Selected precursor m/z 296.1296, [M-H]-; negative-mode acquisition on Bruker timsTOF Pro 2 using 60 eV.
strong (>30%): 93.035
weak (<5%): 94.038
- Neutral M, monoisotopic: 297.1365
- Write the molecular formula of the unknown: C18H19NO3
- Key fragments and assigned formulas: 93.035 C6H5O-
- RDBE: 10
- Detected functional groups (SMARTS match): amide; phenol; benzene ring; piperidine
- Structure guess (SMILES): O=C(c1ccccc1O)N1CCC(Oc2ccccc2)CC1
